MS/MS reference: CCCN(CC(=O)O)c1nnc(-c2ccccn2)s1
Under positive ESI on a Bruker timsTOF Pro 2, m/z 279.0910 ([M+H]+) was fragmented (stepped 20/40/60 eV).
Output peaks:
78.034, 30 / 104.037, 28 / 105.045, 24 / 123.014, 5 / 133.064, 5 / 136.022, 6 / 162.013, 25 / 191.039, 100 / 193.036, 6 / 205.055, 5 / 233.086, 59 / 279.091, 95
CCS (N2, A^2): 159.8
